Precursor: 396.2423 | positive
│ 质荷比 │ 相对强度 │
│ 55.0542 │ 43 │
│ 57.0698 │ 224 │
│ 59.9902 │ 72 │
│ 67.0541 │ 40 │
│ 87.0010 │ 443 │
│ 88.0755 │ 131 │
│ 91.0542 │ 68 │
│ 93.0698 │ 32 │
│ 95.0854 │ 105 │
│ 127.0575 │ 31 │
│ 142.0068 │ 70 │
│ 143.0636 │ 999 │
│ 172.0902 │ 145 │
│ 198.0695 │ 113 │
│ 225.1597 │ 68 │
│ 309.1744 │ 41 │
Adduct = [M+H]+
Neutral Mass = 395.2355
Candidate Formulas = C14H34ClN9S (+1.0 ppm), C19H33N5O2S (-1.2 ppm), C20H34N3O3P (+3.1 ppm), C14H28F3N9O (-4.7 ppm); 18 CHNOPSFCl formulas within 5 ppm
Formula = C19H33N5O2S
Precursor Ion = C19H34N5O2S+
Smiles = CC(C)(C)c1nnc(CNC(=O)NCC2(N3CCOCC3)CCCCC2)s1
Instrument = Orbitrap ID-X, MSn scans merged into one pseudo-MS2
Collision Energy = NCE 20/30/40/60 merged
